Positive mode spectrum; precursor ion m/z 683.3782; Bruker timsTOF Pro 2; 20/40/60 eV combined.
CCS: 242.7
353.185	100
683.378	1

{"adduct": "[2M+Na]+", "neutral_mass": "330.1943", "formula": "C19H26N2O3", "precursor_ion": "C38H52N4NaO6+"}
